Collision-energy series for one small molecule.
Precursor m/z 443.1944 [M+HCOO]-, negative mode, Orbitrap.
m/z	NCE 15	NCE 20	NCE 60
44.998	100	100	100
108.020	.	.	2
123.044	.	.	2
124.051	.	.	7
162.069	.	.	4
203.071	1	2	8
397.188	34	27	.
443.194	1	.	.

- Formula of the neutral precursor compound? C21H26N4O4
- Tentative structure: CC(=O)Nc1cnn(C2CCN(C(=O)COc3cccc4c3OC(C)(C)C4)C2)c1
